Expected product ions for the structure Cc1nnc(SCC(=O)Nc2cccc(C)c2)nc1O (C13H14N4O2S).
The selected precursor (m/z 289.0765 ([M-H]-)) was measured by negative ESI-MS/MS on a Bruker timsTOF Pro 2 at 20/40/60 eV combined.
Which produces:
high (30-100%): [215.095]
mid (5-30%): [131.061 / 142.008 / 182.003 / 289.076 / 156.024]
